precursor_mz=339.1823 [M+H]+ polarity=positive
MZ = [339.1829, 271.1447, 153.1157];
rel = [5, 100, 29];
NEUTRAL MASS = 338.1743
FORMULA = C19H22N4O2
FRAGMENTS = 271.1447 C16H19N2O2+
SMILES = CC(Oc1ccc(C#N)cc1)C(=O)N1CCCCC1Cn1cccn1
NAME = 4-[(1-oxo-1-{2-[(1H-pyrazol-1-yl)methyl]piperidin-1-yl}propan-2-yl)oxy]benzonitrile
INSTRUMENT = Bruker timsTOF Pro 2
COLLISION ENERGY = 20 eV
CCS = 181.6
